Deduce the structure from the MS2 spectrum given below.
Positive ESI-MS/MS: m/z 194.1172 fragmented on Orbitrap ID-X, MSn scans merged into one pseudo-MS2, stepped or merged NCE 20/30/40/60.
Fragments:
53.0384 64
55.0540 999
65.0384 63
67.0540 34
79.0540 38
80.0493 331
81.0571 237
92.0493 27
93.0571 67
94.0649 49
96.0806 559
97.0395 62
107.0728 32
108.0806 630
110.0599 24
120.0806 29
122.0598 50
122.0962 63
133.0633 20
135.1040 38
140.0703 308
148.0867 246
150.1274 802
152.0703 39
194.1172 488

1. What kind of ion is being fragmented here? [M+H]+
2. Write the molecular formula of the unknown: C11H15NO2
3. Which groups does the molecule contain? carboxylic acid
4. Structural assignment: Cc1cc(C(=O)O)c(C)n1CC1CC1
